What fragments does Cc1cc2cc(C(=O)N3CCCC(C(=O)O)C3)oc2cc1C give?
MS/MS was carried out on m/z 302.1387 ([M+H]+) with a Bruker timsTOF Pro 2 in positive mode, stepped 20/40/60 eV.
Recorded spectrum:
strong (>30%): 173.0602 [C11H9O2+] 117.0702 [C9H9+]
medium (5-30%): 302.1393 [C17H20NO4+] 284.1284 [C17H18NO3+] 115.0547 [C9H7+] 91.0545
weak (<5%): 256.1339 [C16H18NO2+] 156.0660 [C7H10NO3+] 138.0555 [C7H8NO2+] 128.0697 [C6H10NO2+] 94.0653 [C6H8N+] 84.0809 [C5H10N+]
